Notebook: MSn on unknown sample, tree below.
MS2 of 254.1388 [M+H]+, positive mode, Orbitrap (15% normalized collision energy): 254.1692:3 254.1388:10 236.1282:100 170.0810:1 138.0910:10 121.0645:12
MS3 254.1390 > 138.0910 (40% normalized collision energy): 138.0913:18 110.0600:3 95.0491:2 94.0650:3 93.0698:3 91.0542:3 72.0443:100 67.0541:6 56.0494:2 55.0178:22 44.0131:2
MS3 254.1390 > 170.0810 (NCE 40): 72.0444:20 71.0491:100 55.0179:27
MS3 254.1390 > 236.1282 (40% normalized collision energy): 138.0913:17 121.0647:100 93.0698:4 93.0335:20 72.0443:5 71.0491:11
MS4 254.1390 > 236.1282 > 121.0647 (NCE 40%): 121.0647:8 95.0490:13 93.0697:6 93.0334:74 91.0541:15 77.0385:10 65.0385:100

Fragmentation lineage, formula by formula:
C13H20NO4+ -(C5H8O3)-> C8H12NO+
C13H20NO4+ -(C5H8O)-> C8H12NO3+
C13H20NO4+ -(H2O)-> C13H18NO3+ -(C5H9NO2)-> C8H9O+
What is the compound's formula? C13H19NO4. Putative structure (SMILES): C1CCOC1C(=O)NC1C2CCC(C2)C1C(=O)O.
